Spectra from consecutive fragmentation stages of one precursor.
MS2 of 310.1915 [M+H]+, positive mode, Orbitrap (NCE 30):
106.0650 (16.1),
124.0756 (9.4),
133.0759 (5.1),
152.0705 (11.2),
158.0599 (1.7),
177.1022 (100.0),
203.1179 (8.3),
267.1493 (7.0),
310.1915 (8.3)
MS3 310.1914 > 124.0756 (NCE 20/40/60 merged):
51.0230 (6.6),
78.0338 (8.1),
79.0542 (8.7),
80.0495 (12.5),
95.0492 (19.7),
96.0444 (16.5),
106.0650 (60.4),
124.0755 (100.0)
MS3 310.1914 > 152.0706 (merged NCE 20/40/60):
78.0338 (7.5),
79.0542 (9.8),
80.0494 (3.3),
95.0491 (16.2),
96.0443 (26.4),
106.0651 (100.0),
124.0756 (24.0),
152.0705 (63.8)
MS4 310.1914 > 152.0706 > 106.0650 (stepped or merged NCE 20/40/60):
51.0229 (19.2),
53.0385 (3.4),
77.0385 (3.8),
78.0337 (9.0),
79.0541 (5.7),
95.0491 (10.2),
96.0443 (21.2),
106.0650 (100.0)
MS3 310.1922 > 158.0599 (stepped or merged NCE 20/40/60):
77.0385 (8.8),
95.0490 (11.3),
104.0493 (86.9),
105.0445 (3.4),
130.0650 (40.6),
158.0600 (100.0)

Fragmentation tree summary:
C19H24N3O+ -(C9H16N2)-> C10H8NO+
FORMULA: C19H23N3O
SMILES: CCc1cccnc1C(=O)N1CCN(c2cccc(C)c2)CC1
